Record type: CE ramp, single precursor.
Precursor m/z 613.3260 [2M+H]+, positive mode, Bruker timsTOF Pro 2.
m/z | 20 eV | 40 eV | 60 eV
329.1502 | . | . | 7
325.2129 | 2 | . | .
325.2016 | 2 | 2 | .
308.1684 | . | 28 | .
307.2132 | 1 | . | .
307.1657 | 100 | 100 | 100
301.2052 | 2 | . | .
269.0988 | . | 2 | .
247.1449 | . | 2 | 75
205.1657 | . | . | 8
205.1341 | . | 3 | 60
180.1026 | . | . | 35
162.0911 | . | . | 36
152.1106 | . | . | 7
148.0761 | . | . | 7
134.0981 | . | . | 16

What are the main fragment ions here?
307.1657 C16H23N2O4+, 247.1449 C14H19N2O2+, 205.1341 C12H17N2O+, 162.0911 C10H12NO+, 134.0981 C9H12N+
Assigned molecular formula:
C16H22N2O4
Q: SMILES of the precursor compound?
CC(C)(C)c1ccc(C(=O)N2CCOCC2CC(=O)O)nc1
